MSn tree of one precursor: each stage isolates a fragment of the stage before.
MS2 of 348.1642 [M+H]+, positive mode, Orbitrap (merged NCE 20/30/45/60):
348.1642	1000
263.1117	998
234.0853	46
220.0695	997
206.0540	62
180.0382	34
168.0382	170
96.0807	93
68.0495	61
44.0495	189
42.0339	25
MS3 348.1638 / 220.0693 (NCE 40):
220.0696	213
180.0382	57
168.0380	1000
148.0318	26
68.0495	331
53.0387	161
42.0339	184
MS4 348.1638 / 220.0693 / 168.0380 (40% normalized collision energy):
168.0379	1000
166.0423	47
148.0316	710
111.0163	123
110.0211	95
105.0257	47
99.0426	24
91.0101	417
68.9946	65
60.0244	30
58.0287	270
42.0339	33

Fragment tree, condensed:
C14H21F3N5O2+, minus C6H12N2O gives C8H9F3N3O+, minus C4H4 gives C4H5F3N3O+
Question: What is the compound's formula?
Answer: C14H20F3N5O2
Question: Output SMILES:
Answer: C1(NC(=O)CN2CCC(n3nc(C(F)(F)F)n(C)c3=O)CC2)CC1
